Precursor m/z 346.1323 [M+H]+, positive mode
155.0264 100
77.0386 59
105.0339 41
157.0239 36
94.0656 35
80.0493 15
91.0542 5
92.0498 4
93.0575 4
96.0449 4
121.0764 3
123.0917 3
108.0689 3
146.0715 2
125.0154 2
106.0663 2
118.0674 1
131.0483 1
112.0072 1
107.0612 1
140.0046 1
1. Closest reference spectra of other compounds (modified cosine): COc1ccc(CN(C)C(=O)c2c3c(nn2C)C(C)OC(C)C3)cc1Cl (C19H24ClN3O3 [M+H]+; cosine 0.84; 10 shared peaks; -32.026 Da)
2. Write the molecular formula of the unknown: C18H20ClN3O2
3. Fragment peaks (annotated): 155.0264 C8H8ClO+, 105.0339 C7H5O+, 77.0386 C6H5+
4. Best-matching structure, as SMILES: COc1ccc(CNC2CC(=O)N(C)C2c2cccnc2)cc1Cl
5. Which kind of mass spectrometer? Bruker timsTOF Pro 2
6. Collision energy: 60 eV
7. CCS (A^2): 175.5
